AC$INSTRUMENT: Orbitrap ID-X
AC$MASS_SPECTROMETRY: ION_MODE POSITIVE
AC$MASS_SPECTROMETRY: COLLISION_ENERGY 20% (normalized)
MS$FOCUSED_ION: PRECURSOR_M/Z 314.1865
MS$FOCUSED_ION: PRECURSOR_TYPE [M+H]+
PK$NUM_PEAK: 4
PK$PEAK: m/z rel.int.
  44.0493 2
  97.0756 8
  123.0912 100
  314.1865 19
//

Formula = C18H23N3O2
Fragments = 123.0912 C7H11N2+; 97.0756 C5H9N2+
Smiles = C(C)(NC(=O)C1CCc2ccc(OC)cc21)c1cn(C)nc1C
